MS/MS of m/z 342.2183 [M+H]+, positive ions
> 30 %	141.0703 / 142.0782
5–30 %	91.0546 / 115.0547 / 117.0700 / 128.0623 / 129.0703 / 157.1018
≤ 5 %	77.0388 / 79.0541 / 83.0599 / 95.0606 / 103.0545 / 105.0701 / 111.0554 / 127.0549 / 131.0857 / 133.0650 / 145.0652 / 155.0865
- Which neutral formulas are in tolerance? C11H29FN7O2P (+1.7 ppm), C20H27N3O2 (+2.0 ppm), C19H32ClNO2 (-3.3 ppm), C12H31N5O4S (+4.0 ppm), C17H31N3O2S (-7.8 ppm); 30 CHNOPSFCl formulas within 10 ppm
- Assigned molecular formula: C20H27N3O2
- Ion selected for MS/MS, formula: C20H28N3O2+
- Assign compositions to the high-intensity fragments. 142.0782 C11H10+, 141.0703 C11H9+, 129.0703 C10H9+
- In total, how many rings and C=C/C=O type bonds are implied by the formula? 9
- 2D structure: CCC(C)(C)c1ccccc1C(=O)NC1CCOC1c1cnn(C)c1
- Which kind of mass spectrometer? Bruker timsTOF Pro 2
- Collision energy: 60 eV
- Collision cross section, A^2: 191.5
